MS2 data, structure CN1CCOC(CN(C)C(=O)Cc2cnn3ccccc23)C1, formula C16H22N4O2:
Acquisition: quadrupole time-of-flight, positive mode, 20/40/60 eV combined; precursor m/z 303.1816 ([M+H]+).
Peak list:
dominant (30-100%): 131.0612 [C8H7N2+] 303.1826 [C16H23N4O2+]
intermediate (5-30%): 78.0342 [C5H4N+] 104.0501 114.0919 [C6H12NO+] 145.1345 [C7H17N2O+]
minor (0-5%): 88.0765 [C4H10NO+] 159.0559 [C9H7N2O+] 161.0716 [C9H9N2O+]
